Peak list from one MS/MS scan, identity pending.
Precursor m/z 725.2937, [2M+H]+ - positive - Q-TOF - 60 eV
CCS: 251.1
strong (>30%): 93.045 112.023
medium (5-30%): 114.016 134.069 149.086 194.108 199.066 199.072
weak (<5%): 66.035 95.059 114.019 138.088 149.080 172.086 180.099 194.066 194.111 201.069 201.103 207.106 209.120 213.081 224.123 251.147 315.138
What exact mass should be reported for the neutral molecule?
362.1437
Looking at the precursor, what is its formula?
C30H39F2N16S2+
Fragment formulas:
199.072 C9H7N6+; 112.023 C5H6NS+; 66.035 C4H4N+
Peak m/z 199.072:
C9H7N6+
Best-fit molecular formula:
C15H19FN8S
From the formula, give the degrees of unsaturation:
10
What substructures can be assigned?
tertiary amine, pyrrolidine, thiazole
Candidate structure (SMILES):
Cc1ncsc1CN1CC(F)CC1CN(C)c1ccc2nnnn2n1
